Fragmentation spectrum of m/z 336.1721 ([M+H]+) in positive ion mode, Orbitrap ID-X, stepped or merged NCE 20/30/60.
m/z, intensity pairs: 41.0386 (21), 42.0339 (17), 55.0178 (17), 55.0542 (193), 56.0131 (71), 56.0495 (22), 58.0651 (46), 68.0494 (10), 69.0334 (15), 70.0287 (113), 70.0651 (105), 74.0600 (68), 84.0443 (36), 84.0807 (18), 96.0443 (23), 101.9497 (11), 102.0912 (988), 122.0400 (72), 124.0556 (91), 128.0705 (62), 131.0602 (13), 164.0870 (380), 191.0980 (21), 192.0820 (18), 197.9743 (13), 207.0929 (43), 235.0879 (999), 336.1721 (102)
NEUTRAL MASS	335.1645
CANDIDATE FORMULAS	C17H22FN3O3 (+0.9 ppm), C13H21N9S (+2.3 ppm), C12H26ClN7S (-3.2 ppm); 20 CHNOPSFCl formulas within 5 ppm
FORMULA	C17H22FN3O3
RDBE	8
SMILES	O=C(NC1CCCN(c2ccccc2F)C1=O)N1CCCOCC1
